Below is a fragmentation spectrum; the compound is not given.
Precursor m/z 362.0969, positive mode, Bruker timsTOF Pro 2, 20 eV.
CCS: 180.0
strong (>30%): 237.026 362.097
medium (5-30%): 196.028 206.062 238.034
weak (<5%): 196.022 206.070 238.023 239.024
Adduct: [M+Na]+
Neutral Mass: 339.1075
Precursor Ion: C15H21N3NaO2S2+
Fragments: 238.034 C9H13NNaOS2+, 237.026 C9H12NNaOS2+
Formula: C15H21N3O2S2
Rdbe: 7
Groups: thiazole
Smiles: CC(C)c1noc(CS(=O)Cc2csc(C3CCCC3)n2)n1
